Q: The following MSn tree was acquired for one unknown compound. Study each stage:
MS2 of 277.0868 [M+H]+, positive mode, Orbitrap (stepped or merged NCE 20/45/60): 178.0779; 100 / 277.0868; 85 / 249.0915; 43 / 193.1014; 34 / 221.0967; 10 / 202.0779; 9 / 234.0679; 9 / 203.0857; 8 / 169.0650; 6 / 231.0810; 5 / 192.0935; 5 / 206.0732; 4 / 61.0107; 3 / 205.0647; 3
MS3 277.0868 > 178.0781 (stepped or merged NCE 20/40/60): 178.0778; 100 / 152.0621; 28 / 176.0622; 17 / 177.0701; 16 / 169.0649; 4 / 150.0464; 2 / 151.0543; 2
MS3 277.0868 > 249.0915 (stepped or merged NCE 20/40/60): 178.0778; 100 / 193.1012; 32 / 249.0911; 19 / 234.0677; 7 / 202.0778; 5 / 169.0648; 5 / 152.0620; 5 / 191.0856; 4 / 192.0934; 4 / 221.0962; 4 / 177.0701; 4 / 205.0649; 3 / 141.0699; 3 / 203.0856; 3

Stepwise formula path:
C18H13O3+ -(C4H3O3)-> C14H10+
C18H13O3+ -(CO)-> C17H13O2+
Assigned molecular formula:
C18H12O3
Name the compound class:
Lipids and lipid-like molecules > Prenol lipids > Diterpenoids
Structural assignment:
Cc1coc2c1C(=O)C(=O)c1c-2ccc2c(C)cccc12
Name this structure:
Tanshinone I
